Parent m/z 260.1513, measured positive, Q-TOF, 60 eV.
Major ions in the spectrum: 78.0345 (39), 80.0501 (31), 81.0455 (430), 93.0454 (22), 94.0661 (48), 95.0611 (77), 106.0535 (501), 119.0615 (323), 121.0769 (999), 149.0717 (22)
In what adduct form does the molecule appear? [M+H]+
So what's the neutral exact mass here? 259.1433
Which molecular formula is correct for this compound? C13H17N5O
Proposed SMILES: CN(Cc1ncc[nH]1)C(=O)C1CCCc2nccn21
Assigned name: N-[(1H-imidazol-2-yl)methyl]-N-methyl-5H,6H,7H,8H-imidazo[1,2-a]pyridine-5-carboxamide
